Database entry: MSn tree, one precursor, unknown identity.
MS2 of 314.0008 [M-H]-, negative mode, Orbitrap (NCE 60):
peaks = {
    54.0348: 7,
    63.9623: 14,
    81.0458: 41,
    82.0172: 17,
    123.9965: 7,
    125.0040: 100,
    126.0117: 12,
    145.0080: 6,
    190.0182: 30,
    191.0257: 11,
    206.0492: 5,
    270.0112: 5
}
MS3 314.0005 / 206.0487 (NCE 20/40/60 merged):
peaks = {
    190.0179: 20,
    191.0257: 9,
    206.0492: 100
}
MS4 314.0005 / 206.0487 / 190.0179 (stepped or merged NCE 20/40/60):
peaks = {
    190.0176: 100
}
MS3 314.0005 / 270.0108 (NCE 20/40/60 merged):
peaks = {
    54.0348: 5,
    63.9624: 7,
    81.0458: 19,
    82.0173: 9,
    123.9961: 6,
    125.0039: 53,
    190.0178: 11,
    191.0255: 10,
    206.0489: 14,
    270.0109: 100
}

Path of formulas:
C11H9ClN3O4S-, minus CO2 gives C10H9ClN3O2S-
1. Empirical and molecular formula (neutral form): C11H10ClN3O4S
2. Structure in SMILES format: O=S(=O)(Nc1ccc(Cl)cc1C(=O)O)c1ccnn1C
3. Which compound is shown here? 5-chloro-2-(1-methyl-1H-pyrazole-5-sulfonamido)benzoic acid
